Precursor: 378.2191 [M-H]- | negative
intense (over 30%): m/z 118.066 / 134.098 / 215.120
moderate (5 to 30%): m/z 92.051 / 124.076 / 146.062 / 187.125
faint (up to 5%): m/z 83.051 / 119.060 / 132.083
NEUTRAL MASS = 379.2260
FORMULA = C23H29N3O2
FRAGMENTS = 215.120 C13H15N2O-; 187.125 C12H15N2-; 146.062 C9H8NO-; 134.098 C9H12N-; 132.083 C9H10N-; 124.076 C7H10NO-; 118.066 C8H8N-; 92.051 C6H6N-
SMILES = c1cccc(N(C(=O)CN2CCCC(C(=O)Nc3ccccc3)C2)C(C)C)c1
NAME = N-phenyl-1-{[phenyl(propan-2-yl)carbamoyl]methyl}piperidine-3-carboxamide
INSTRUMENT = Bruker timsTOF Pro 2
COLLISION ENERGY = 40 eV
CCS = 189.2
